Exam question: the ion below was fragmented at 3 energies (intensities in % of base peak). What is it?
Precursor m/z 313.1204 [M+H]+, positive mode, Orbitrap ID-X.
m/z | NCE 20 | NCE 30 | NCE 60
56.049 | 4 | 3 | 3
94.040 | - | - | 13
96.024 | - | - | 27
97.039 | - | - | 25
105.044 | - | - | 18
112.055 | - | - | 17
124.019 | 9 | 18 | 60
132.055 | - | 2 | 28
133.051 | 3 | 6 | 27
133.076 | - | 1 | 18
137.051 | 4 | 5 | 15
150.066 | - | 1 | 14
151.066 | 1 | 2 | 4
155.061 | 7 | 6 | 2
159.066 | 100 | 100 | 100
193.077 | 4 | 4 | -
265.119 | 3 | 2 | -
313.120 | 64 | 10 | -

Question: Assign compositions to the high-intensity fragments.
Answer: 159.066 C8H7N4+, 137.051 C7H6FN2+, 133.076 C8H9N2+, 133.051 C6H5N4+, 132.055 C7H6N3+, 124.019 C6H3FNO+, 105.044 C6H5N2+, 96.024 C5H3FN+
Question: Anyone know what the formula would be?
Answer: C15H13FN6O
Question: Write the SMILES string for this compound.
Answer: CN(C(=O)c1ccncc1F)C1CN(c2nccnc2C#N)C1
Question: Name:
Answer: N-[1-(3-Cyanopyrazin-2-yl)azetidin-3-yl]-3-fluoro-N-methylpyridine-4-carboxamide
